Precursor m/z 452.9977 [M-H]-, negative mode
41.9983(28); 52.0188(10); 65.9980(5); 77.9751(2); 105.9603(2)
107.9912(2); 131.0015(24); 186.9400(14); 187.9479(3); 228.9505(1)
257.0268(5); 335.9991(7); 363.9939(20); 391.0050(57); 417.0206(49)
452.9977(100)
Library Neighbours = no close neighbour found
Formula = C18H15ClN2O6S2
Fragments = 417.0206 C18H13N2O6S2-; 335.9991 C14H10NO5S2-; 187.9479 C5H2NO3S2-; 131.0015 C4H4ClN2O-; 65.9980 C3NO-; 52.0188 C3H2N-
Smiles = Cc1cc2c(cc1CC(=O)c1sccc1S(=O)(=O)Nc1onc(C)c1Cl)OCO2
Name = Sitaxsentan
Instrument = Orbitrap ID-X, MSn scans merged into one pseudo-MS2
Collision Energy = merged NCE 20/30/40/60
